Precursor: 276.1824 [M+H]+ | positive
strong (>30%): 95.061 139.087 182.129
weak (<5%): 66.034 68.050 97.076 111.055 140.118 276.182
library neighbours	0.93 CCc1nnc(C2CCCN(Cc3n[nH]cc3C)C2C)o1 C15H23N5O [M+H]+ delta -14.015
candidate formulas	C14H21N5O (+1.9 ppm), C14H29NS2 (+3.6 ppm), C13H26ClN3O (-4.8 ppm), C9H21F4N5 (+6.6 ppm); 7 CHNOPSFCl formulas within 10 ppm
formula	C14H21N5O
groups	tertiary amine; piperidine; pyrazole
smiles	Cc1nnc(C2CCCN(Cc3c[nH]nc3C)C2C)o1
instrument	Bruker timsTOF Pro 2
collision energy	stepped 20/40/60 eV
ccs	164.3
